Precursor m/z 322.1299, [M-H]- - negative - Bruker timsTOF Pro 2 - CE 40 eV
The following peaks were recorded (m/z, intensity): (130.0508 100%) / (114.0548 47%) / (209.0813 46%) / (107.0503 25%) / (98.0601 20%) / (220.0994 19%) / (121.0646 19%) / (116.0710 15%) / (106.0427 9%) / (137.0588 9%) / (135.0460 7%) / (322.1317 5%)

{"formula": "C16H21NO6", "groups": "carboxylic acid; amide; methoxy; benzene ring; morpholine", "name": "4-{2-[(3-methoxyphenyl)methoxy]propanoyl}morpholine-2-carboxylic acid", "smiles": "COc1cccc(COC(C)C(=O)N2CCOC(C(=O)O)C2)c1"}
